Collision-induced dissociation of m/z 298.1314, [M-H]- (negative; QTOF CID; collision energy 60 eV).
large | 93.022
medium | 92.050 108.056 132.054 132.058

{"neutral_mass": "299.1382", "precursor_ion": "C15H16N5O2-", "fragments": "132.058 C7H6N3-, 108.056 C5H6N3-", "formula": "C15H17N5O2", "rdbe": "10", "groups": "amide, aniline nitrogen, pyridine, piperazine, pyrimidine", "smiles": "Cc1cc(N2CCN(C(=O)c3ccc(=O)[nH]c3)CC2)ncn1"}
